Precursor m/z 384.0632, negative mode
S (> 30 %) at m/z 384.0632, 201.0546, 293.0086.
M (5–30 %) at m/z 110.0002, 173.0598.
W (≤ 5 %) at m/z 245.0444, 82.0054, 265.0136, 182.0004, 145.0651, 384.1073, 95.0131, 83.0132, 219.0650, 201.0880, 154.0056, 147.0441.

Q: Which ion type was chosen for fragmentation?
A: [M-H]-
Q: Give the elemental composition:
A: C20H16ClNO5
Q: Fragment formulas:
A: 293.0086 C13H8ClNO5-, 245.0444 C13H9O5-
Q: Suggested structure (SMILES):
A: COc1ccc(Cl)cc1NC(=O)c1cc(=O)c(OCc2ccccc2)co1
Q: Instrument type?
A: Orbitrap ID-X
Q: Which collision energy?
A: NCE 20%
